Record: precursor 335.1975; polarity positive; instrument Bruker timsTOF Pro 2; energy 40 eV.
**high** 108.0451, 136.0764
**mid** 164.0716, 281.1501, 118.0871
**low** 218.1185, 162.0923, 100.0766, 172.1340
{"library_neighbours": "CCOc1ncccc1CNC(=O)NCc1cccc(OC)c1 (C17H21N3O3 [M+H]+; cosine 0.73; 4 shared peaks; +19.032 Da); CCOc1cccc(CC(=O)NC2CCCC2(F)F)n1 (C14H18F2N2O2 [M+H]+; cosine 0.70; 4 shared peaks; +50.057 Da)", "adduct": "[M+H]+", "neutral_mass": "334.1893", "formula": "C18H26N2O4", "smiles": "O=C(Cc1ccc(OCC)cn1)N1CCOC(COCC2CC2)C1"}
